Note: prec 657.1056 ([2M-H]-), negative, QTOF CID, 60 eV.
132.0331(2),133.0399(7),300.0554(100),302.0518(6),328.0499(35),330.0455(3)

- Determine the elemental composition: C16H12ClN3O3
- Enter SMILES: O=C(NCc1cccc(Cl)c1)c1ccc2[nH]c(=O)c(=O)[nH]c2c1
- Which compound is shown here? N-[(3-chlorophenyl)methyl]-2,3-dioxo-1,2,3,4-tetrahydroquinoxaline-6-carboxamide
